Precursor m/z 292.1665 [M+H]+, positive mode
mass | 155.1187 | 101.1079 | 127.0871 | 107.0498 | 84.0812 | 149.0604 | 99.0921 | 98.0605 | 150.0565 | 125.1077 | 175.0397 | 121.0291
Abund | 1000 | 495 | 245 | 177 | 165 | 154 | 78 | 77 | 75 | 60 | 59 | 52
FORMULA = C15H21N3O3
FRAGMENTS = 155.1187 C8H15N2O+, 127.0871 C6H11N2O+, 107.0498 C7H7O+, 101.1079 C5H13N2+, 84.0812 C5H10N+
SMILES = CC1CNCCN1C(=O)CCOc1ccc(C(N)=O)cc1
INSTRUMENT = Bruker timsTOF Pro 2
COLLISION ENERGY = 40 eV
CCS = 159.9
